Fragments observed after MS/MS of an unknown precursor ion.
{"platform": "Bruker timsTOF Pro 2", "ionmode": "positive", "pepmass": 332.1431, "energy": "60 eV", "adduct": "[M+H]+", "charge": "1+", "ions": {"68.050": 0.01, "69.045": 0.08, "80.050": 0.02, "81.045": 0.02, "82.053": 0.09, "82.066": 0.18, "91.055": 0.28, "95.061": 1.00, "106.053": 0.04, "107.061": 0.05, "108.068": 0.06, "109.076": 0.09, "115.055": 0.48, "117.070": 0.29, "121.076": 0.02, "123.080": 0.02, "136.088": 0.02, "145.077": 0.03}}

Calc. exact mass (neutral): 331.1354. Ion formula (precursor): C17H22N3O2S+. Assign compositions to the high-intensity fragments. 117.070 C9H9+; 115.055 C9H7+; 95.061 C5H7N2+; 91.055 C7H7+; 82.066 C5H8N+. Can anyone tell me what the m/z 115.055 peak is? C9H7+. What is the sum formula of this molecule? C17H21N3O2S. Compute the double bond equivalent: 9. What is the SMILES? C1CC(c2ncc[nH]2)CCN1S(=O)(=O)c1ccc2c(c1)CCC2.
